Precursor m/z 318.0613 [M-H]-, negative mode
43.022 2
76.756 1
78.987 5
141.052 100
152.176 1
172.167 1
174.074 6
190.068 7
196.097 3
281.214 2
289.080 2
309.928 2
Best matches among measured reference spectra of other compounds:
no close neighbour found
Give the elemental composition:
C13H15F2NO4S
Major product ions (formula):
141.052 C8H7F2-; 78.987 CH3O2S-
Rings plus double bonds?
6
Canonical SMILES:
Cc1cc(F)c(CC(=O)NC2CS(=O)(=O)CC2O)cc1F
Instrument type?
Bruker timsTOF Pro 2
CE:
40 eV
Collision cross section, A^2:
180.2
